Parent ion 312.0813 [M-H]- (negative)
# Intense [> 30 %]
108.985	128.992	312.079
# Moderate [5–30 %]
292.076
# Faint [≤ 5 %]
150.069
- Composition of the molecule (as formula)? C15H17ClFNO3
- For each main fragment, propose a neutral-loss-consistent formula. 292.076 C15H15ClNO3-; 128.992 C6H3ClF-; 108.985 C6H2Cl-
- DBE: 7
- Putative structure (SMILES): O=C(O)CCC1CCCCN1C(=O)c1ccc(Cl)cc1F
- Instrument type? Bruker timsTOF Pro 2
- CE: 20/40/60 eV combined
- CCS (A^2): 179.6
